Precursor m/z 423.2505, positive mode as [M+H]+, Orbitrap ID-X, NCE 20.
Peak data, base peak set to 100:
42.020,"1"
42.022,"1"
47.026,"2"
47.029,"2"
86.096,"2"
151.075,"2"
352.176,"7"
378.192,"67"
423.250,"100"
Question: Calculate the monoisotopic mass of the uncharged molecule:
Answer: 422.2430
Question: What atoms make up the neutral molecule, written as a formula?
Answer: C23H30N6O2
Question: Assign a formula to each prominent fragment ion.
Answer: 378.192 C21H24N5O2+; 352.176 C19H22N5O2+
Question: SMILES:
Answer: COc1ccc(Cc2nc3c4c(C)c(C)n(CCCN(C)C)c4ncn3n2)cc1OC
